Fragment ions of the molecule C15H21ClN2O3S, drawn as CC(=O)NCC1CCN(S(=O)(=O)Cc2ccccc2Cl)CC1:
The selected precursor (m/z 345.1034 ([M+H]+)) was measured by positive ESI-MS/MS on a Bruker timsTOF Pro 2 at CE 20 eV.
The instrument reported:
weak (<5%): 96.083, 98.095, 152.095, 152.099, 185.072, 203.084, 203.088, 204.091, 222.100 | medium (5-30%): 155.119, 185.076, 282.142 | strong (>30%): 125.016, 281.142
CCS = 171.3
